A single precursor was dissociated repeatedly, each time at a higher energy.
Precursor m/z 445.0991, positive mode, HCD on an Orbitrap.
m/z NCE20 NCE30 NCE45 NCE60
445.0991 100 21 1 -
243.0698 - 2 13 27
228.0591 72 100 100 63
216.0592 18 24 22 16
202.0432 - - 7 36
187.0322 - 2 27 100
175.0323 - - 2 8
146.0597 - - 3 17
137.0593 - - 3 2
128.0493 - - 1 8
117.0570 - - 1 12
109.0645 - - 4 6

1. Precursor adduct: [M+H]+
2. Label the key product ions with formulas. 243.0698 C12H11N4S+, 228.0591 C12H10N3S+, 216.0592 C11H10N3S+, 202.0432 C10H8N3S+
3. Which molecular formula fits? C20H20N4O4S2
4. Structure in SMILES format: COc1ccc(OC)c(S(=O)(=O)NCc2c(-c3ccccc3)nc3sc(C)nn23)c1
5. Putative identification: 2,5-DIMETHOXY-N-({2-METHYL-6-PHENYLIMIDAZO[2,1-B][1,3,4]THIADIAZOL-5-YL}METHYL)BENZENE-1-SULFONAMIDE
